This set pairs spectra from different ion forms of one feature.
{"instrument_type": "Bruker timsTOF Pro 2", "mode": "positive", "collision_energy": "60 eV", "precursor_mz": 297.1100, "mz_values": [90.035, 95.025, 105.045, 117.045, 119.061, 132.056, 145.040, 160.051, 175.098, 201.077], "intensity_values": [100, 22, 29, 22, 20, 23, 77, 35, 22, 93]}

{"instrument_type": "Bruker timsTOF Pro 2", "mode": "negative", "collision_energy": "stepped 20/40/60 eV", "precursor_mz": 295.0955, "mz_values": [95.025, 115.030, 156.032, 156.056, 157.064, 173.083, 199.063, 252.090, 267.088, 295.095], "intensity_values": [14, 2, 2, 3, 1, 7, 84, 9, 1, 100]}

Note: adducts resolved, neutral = 296.1027 from 297.1100 as [M+H]+; 296.1028 from 295.0955 as [M-H]-.
Neutral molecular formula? C14H12N6O2. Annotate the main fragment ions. from the [M+H]+ precursor, 201.077 C10H9N4O+; 175.098 C9H11N4+; 95.025 C4H3N2O+; 90.035 C6H4N+. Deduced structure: Cc1nc(-c2cccc(NC(=O)c3ccc(=O)[nH]n3)c2)n[nH]1.
